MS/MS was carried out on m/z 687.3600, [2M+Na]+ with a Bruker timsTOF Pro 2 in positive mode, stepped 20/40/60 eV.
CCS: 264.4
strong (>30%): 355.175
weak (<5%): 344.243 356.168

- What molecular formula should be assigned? C17H24N4O3
- Precursor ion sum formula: C34H48N8NaO6+
